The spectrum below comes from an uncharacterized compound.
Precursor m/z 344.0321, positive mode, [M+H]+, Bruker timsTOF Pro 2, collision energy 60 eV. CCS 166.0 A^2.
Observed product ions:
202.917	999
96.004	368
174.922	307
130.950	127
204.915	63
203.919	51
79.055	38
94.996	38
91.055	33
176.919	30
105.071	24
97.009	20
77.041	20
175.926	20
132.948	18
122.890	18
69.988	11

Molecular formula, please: C14H18BrNO2S. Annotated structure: Cc1cc(C(=O)N2CCC3(CO)CCCC23)c(Br)s1.
